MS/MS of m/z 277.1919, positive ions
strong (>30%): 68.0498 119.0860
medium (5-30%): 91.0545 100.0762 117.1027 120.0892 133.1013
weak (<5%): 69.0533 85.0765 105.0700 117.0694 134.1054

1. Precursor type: [M+H]+
2. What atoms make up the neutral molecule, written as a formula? C16H24N2O2
3. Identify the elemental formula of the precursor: C16H25N2O2+
4. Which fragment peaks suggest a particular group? 91.0545 = benzyl/tropylium
5. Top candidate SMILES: COC1CNCC1NC(=O)CCc1ccc(C)cc1C
6. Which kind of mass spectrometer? Bruker timsTOF Pro 2
7. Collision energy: 40 eV
8. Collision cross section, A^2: 164.8
